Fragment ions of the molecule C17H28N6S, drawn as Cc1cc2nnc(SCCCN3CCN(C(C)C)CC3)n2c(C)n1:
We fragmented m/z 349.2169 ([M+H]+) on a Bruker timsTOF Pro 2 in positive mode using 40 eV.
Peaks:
{"mz": [221.086, 141.139, 169.171, 98.097, 127.124, 193.055, 99.093, 149.083, 349.218, 84.081, 98.084, 304.147, 70.066, 126.116],
 "relInt": [999, 748, 618, 172, 146, 123, 96, 49, 37, 32, 32, 31, 30, 27],
 "ann": ["C10H13N4S+", "C8H17N2+", "C10H21N2+", "C6H12N+", "C7H15N2+", "C8H9N4S+", "C5H11N2+", "C7H9N4+", "C17H29N6S+", "C5H10N+", "C5H10N2+", "C14H20N6S+", "C4H8N+", "C7H14N2+"]}
Collision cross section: 183.6
